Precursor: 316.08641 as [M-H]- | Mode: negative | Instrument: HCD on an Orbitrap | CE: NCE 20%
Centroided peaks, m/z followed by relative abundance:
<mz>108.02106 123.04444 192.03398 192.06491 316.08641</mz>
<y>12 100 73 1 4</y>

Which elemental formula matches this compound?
C14H15N5O2S
SMILES:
COc1ccccc1OCCSc1nc2ncnc(N)c2[nH]1
